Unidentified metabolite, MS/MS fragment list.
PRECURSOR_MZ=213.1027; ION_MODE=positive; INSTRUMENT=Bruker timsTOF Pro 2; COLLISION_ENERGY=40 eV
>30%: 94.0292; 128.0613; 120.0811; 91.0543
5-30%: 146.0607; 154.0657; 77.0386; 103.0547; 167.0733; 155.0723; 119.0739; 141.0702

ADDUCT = [M+H-CH3OH]+
PRECURSOR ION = C13H13N2O+
FRAGMENTS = 146.0607 C9H8NO+, 120.0811 C8H10N+, 94.0292 C5H4NO+, 91.0543 C7H7+, 77.0386 C6H5+
FORMULA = C14H16N2O2
RDBE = 8
SMILES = COCc1cccc(CNC(=O)c2ccc[nH]2)c1
NAME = N-{[3-(methoxymethyl)phenyl]methyl}-1H-pyrrole-2-carboxamide
